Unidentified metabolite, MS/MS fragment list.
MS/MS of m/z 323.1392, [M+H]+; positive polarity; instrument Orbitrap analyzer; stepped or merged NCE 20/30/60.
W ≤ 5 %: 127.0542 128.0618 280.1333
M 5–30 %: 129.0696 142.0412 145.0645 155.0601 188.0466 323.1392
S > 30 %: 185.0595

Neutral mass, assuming [M+H]+: 323.1392 - 1.0073 = 322.1319 Da.
Candidates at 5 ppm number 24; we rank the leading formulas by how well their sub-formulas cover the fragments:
C19H18N2O3 +0.6 ppm, 100%
C12H18N8OS -1.6 ppm, 100%
C9H16F2N8O3 +1.8 ppm, 100%
C16H19FN2O4 -3.0 ppm, 100%
Rather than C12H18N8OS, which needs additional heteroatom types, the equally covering C19H18N2O3 is selected (+0.6 ppm, RDBE 12).
Peak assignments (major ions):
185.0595 C12H9O2+, loss of C7H10N2O
145.0645 C10H9O+, loss of C9H10N2O2
142.0412 C10H6O+, loss of C9H13N2O2
129.0696 C10H9+, loss of C9H10N2O3
127.0542 C10H7+, loss of C9H12N2O3
Q: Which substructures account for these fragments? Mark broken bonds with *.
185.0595 *C(=O)c1cc2ccccc2cc1OC
145.0645 *Oc1cc2ccccc2cc1*
142.0412 *Oc1cc2ccccc2cc1*
129.0696 *c1cc2ccccc2cc1*
All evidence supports C19H18N2O3 with the connectivity COc1cc2ccccc2cc1C(=O)Nc1onc2c1CCCC2.
